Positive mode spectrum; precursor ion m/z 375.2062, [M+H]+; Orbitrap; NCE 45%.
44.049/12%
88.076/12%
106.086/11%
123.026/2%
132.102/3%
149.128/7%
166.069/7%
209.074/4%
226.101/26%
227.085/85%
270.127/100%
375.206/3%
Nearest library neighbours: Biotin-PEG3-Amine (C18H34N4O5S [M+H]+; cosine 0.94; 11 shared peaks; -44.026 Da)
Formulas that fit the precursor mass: C16H30N4O4S (+0.4 ppm), C18H31ClF4O (-2.8 ppm), C10H31N8O3PS (+3.2 ppm), C17H31FN4S2 (+4.0 ppm), C17H31N2O5P (+5.0 ppm); 28 CHNOPSFCl formulas within 5 ppm
Composition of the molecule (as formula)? C16H30N4O4S
For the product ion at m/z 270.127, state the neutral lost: C4H11NO2
Assigned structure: NCCOCCOCCNC(=O)CCCCC1SCC2NC(=O)NC21
